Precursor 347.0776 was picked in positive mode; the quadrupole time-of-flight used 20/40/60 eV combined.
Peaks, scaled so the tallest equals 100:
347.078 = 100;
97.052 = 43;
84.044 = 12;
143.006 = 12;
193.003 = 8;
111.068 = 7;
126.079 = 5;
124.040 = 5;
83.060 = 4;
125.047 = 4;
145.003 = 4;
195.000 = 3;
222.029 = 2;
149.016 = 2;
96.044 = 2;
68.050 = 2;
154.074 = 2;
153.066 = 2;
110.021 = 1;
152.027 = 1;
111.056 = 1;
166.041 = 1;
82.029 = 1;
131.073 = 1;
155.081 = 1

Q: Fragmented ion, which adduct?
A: [M+H]+
Q: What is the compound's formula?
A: C15H14ClF3N2O2
Q: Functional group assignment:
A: amide, benzene ring, trifluoromethyl, aryl chloride
Q: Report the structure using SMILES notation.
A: Cc1nc(C)c(C(=O)N(C)C(c2ccc(Cl)cc2)C(F)(F)F)o1
Q: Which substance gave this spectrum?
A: N-[1-(4-chlorophenyl)-2,2,2-trifluoroethyl]-N,2,4-trimethyl-1,3-oxazole-5-carboxamide
